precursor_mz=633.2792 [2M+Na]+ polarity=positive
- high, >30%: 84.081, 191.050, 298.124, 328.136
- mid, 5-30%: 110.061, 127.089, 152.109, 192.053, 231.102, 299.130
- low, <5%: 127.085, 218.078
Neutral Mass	305.1449
Formula	C17H23NO2S
Fragments	298.124 C16H21NNaOS+; 191.050 C9H12NaOS+; 152.109 C9H14NO+; 110.061 C6H8NO+; 84.081 C5H10N+
Smiles	O=C(CC1OCCc2ccsc21)NCC1CCCC2CC12
Instrument	Bruker timsTOF Pro 2
Collision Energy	60 eV
Ccs	238.3
